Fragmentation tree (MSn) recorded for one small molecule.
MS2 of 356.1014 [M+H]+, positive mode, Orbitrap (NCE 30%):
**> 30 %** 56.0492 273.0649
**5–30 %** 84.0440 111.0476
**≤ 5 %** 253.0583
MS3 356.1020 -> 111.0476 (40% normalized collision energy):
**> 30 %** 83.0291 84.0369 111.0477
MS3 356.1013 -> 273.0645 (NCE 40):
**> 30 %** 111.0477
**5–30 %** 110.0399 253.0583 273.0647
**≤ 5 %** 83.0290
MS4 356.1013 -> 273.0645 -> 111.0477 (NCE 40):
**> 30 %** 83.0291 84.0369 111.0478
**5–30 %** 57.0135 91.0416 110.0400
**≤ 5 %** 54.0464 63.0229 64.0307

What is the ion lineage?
C16H14F4N3O2+ -(C10H8F3N2O2)-> C6H6FN+
C16H14F4N3O2+ -(C4H5NO)-> C12H9F4N2O+ -(C6H3F3NO)-> C6H6FN+
Which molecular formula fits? C16H13F4N3O2
Propose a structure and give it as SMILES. NC1(C(=O)Nc2ccc(Oc3ccc(C(F)(F)F)cn3)c(F)c2)CC1
